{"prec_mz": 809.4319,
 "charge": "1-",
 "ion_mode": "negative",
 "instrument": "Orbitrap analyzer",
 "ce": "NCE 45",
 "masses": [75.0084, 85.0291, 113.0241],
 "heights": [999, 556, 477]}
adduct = [M-H]-
formula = C42H66O15
np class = Terpenoids / Triterpenoids / Oleanane triterpenoids
smiles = CC1(CO)CCC2(C(=O)OC3OC(CO)C(O)C(O)C3O)CCC3(C)C(=CCC4C5(C)CCC(OC6OC(C(=O)O)C(O)C(O)C6O)C(C)(C)C5CCC43C)C2C1
